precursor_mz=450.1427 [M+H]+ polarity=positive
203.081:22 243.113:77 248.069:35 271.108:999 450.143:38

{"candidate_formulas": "C11H22ClF2N9O6 (+1.0 ppm), C14H24ClN9O4S (-1.4 ppm), C22H19F4N3O3 (-1.8 ppm), C25H21F2N3OS (-4.3 ppm); 118 CHNOPSFCl formulas within 5 ppm", "formula": "C22H19F4N3O3", "fragments": "271.108 C15H15N2O3+; 248.069 C11H10F4NO+; 243.113 C14H15N2O2+", "smiles": "COc1ccc(-c2ccc(=O)n(CCCC(=O)Nc3ccc(F)c(C(F)(F)F)c3)n2)cc1", "instrument": "Orbitrap ID-X", "collision_energy": "20% (normalized)"}
